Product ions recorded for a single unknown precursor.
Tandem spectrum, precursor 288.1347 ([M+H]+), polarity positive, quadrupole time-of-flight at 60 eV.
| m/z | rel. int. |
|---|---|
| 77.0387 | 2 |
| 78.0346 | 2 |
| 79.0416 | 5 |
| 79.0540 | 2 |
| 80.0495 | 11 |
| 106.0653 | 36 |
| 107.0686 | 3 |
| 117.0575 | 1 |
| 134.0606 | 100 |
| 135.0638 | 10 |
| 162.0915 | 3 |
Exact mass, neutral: 287.1270
What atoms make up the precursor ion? C15H18N3O3+
Which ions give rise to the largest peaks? 134.0606 C8H8NO+, 106.0653 C7H8N+, 80.0495 C5H6N+, 79.0416 C5H5N+
Fragment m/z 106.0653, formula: C7H8N+
Fragment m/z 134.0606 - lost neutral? C7H10N2O2
Deduce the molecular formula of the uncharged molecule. C15H17N3O3
Total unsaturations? 9
What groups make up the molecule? amide; pyridine
Canonical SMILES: Cc1cc(C(=O)NC2CCCOC2c2ccncc2)no1
